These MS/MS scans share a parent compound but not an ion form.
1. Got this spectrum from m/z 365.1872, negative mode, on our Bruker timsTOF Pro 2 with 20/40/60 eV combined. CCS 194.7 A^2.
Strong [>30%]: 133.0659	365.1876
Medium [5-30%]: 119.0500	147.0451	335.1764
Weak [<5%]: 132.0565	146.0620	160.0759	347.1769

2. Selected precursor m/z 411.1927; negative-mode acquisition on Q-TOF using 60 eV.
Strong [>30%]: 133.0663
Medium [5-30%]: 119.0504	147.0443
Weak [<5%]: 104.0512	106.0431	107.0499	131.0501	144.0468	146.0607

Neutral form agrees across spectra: 366.1945 from 365.1872 as [M-H]-; 366.1945 from 411.1927 as [M+HCOO]-.
Formula	C22H26N2O3
Fragments	from the [M+HCOO]- precursor, 147.0443 C9H7O2-, 146.0607 C9H8NO-, 133.0663 C9H9O-, 119.0504 C8H7O-
Smiles	CCC(C)NC(=O)c1cccc(CNC(=O)C2COc3ccccc3C2)c1
